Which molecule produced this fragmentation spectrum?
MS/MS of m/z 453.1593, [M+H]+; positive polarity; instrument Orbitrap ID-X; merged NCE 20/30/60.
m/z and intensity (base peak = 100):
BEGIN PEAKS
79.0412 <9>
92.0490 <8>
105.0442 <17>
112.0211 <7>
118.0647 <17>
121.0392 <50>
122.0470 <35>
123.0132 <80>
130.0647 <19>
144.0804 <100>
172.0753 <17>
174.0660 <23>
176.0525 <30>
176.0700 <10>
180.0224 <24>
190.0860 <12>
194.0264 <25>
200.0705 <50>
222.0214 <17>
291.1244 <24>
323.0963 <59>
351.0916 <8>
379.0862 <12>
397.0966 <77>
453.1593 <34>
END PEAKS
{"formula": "C23H24N4O4S", "smiles": "CC(C)(C)OC(=O)CN1C(=O)C(Sc2nnc(-c3ccncc3)o2)CCc2ccccc21"}
